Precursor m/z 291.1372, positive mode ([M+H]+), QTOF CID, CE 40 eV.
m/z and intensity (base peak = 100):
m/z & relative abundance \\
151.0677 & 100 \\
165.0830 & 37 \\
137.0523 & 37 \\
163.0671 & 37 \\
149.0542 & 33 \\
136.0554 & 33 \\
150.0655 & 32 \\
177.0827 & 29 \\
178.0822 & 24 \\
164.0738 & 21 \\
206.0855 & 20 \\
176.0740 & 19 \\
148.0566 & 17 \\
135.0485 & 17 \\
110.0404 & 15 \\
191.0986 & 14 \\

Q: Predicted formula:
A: C13H15FN6O
Q: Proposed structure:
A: CN1CCCN(C(=O)Cn2cnnn2)c2ccc(F)cc21
